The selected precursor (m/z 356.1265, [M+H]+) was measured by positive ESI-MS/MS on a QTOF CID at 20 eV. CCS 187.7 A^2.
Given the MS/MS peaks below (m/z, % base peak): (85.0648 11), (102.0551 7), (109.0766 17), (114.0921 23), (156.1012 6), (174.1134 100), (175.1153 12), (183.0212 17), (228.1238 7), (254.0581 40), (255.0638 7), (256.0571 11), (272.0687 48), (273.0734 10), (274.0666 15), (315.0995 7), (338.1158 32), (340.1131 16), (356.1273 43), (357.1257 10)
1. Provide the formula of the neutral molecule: C17H22ClNO5
2. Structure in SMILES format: O=C(O)CCN(C(=O)CCOc1ccc(Cl)cc1)C1CCOCC1
